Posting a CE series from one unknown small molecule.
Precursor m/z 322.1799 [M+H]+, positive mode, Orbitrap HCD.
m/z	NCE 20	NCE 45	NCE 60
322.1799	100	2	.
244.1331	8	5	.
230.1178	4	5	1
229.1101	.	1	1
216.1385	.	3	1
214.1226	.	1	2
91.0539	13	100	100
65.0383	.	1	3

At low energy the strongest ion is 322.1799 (C21H24NO2+), but at high energy 91.0539 (C7H7+) outgrows it.
{"fragments": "91.0539 C7H7+", "formula": "C21H23NO2", "smiles": "COc1ccc2c(c1)C(=O)N(Cc1ccccc1)C1CCCCC21", "name": "5-benzyl-8-methoxy-1,3,4,4a,5,10b-hexahydro-6(2H)-phenanthridinone"}
